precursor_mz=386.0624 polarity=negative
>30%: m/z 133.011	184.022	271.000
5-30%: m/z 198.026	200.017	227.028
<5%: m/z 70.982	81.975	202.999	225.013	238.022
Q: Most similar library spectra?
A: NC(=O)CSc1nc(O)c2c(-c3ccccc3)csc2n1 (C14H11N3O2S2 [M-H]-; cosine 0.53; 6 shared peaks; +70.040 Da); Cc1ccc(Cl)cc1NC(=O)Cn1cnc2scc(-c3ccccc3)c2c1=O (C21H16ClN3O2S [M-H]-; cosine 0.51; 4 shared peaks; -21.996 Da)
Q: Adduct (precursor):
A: [M-H]-
Q: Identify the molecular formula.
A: C18H17N3O3S2
Q: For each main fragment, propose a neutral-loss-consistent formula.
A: 271.000 C13H7N2OS2-; 227.028 C12H7N2OS-; 81.975 C3NS-
Q: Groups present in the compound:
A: amide; thioether; benzene ring; morpholine; thiophene; pyrimidine
Q: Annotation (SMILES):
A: O=C(CSc1nc(O)c2c(-c3ccccc3)csc2n1)N1CCOCC1
Q: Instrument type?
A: Bruker timsTOF Pro 2
Q: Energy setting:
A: 60 eV
Q: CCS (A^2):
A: 202.2
